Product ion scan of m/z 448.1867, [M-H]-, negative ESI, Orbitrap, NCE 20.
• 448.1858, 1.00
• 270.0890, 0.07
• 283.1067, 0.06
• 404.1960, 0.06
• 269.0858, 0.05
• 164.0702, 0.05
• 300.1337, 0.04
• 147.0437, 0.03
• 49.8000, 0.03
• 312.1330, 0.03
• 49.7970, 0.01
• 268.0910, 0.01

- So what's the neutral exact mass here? 449.1951
- Proposed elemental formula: C25H27N3O5
- Predicted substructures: carboxylic acid; amide; benzene ring; pyrimidine
- Molecular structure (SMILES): O=C(NC(Cc1ccccc1)C(=O)O)C1CCC(Cn2c(=O)[nH]c3ccccc3c2=O)CC1
